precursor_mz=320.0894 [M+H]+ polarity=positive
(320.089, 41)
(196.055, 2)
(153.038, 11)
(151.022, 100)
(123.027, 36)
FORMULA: C15H17N3OS2
FRAGMENTS: 153.038 C8H9OS+; 151.022 C8H7OS+; 123.027 C7H7S+
RDBE: 9
SMILES: O=C(c1sccc1C1CC1)N1CCN(c2nccs2)CC1
NAME: 1-(3-cyclopropylthiophene-2-carbonyl)-4-(1,3-thiazol-2-yl)piperazine
INSTRUMENT: Bruker timsTOF Pro 2
COLLISION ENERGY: 20 eV
CCS: 172.0
